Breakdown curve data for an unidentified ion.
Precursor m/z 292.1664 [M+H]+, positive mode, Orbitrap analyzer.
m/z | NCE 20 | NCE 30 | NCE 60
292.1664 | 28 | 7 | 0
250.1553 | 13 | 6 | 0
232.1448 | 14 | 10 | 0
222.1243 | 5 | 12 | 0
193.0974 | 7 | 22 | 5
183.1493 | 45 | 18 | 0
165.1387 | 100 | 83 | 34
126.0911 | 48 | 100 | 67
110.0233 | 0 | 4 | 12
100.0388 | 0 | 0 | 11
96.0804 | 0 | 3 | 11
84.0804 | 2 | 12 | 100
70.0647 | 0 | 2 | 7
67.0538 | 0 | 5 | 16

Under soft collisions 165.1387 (C10H17N2+) leads; under hard collisions 84.0804 (C5H10N+) leads.
{"fragments": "250.1553 C13H20N3O2+; 232.1448 C13H18N3O+; 222.1243 C11H16N3O2+; 193.0974 C10H13N2O2+; 183.1493 C10H19N2O+; 165.1387 C10H17N2+; 126.0911 C7H12NO+; 110.0233 C5H4NO2+", "formula": "C15H21N3O3", "smiles": "C1CC1N(CC1CCCN1C(=O)Cc1ccon1)C(C)=O"}
